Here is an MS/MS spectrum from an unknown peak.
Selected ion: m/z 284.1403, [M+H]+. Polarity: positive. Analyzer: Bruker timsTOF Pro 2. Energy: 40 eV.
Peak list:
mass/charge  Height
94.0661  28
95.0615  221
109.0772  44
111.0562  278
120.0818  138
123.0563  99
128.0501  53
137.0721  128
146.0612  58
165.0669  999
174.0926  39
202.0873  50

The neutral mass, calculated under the [M+H]+ assumption, is 284.1403 - 1.0073 = 283.1330 Da.
My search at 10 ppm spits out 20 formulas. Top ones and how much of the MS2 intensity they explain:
C13H18FN3O3 -0.7 ppm, 95%
C7H19FN7O2P +3.0 ppm, 89%
C16H17N3O2 +3.3 ppm, 100%
C13H21N3O2S -8.6 ppm, 98%
Fragment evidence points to C16H17N3O2; deviation +3.3 ppm, 10 rings plus double bonds.
Fragment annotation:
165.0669 C8H9N2O2+, loss of C8H9N
137.0721 C7H9N2O+, loss of C9H9NO
120.0818 C8H10N+, loss of C8H8N2O2
111.0562 C5H7N2O+, loss of C11H11NO
95.0615 C5H7N2+, loss of C11H11NO2
Substructures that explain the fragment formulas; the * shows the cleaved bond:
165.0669 *C(=O)CCc1nnc(C2CC2)o1
137.0721 *CCc1nnc(C2CC2)o1
120.0818 *N1CCc2ccccc21
111.0562 *c1nnc(C2CC2)o1
Final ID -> O=C(CCc1nnc(C2CC2)o1)N1CCc2ccccc21 | C16H17N3O2
